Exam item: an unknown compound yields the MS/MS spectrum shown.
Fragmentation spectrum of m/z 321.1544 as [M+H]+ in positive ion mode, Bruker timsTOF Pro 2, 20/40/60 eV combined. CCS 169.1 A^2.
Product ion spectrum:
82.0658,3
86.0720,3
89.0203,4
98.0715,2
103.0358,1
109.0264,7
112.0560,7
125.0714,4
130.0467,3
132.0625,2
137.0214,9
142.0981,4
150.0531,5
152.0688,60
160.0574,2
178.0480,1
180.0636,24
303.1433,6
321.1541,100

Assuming [M+H]+, what neutral mass results? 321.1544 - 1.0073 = 320.1471 Da.
formula_candidates=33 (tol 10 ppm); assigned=C13H19F3N4O2; error=+3.5 ppm; rdbe=5
Key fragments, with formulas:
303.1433 C13H18F3N4O+, loss of water (H2O)
180.0636 C7H9F3NO+, loss of C6H11N3O
152.0688 C6H9F3N+, loss of C7H11N3O2
150.0531 C6H7F3N+, loss of C7H13N3O2
137.0214 C5H4F3O+, loss of C8H16N4O
112.0560 C6H7FN+, loss of C7H13F2N3O2
109.0264 C4H4F3+, loss of C9H16N4O2
Observed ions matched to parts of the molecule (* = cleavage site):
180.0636 *C(=O)C1CN(C)CC1C(F)(F)F
152.0688 *C1CN(C)CC1C(F)(F)F
150.0531 *C1CN(C)CC1C(F)(F)F
So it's CCc1nc(CCNC(=O)C2CN(C)CC2C(F)(F)F)no1, which fits C13H19F3N4O2.
